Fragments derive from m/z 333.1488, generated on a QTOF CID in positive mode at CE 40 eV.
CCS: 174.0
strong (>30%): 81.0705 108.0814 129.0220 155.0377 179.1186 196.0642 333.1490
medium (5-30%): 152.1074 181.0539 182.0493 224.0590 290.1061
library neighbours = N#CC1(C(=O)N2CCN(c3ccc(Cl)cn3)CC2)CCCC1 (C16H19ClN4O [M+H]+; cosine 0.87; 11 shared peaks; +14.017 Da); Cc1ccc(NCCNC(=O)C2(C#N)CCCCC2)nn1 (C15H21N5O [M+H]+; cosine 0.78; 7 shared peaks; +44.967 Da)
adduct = [M+H]+
neutral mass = 332.1404
candidate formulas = C10H23F2N4O4P (-2.9 ppm), C17H21ClN4O (+3.4 ppm), C17H26F2S2 (-8.7 ppm), C19H24O3S (-9.3 ppm); 56 CHNOPSFCl formulas within 10 ppm
formula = C17H21ClN4O
fragments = 179.1186 C10H15N2O+; 155.0377 C7H8ClN2+; 81.0705 C6H9+
rdbe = 9
groups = amide; nitrile; pyridine; piperazine; aryl chloride
smiles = N#CC1(C(=O)N2CCN(c3ccc(Cl)cn3)CC2)CCCCC1
name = 1-[4-(5-chloropyridin-2-yl)piperazine-1-carbonyl]cyclohexane-1-carbonitrile
